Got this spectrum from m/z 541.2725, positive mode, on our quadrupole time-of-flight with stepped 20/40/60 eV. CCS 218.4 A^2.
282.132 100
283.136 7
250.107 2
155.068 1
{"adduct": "[2M+Na]+", "formula": "C12H21NO5", "fragments": "282.132 C12H21NNaO5+", "smiles": "C(=O)(O)CC1COCCN1C(=O)CC(C)(C)OC", "name": "2-[4-(3-methoxy-3-methylbutanoyl)morpholin-3-yl]acetic acid"}
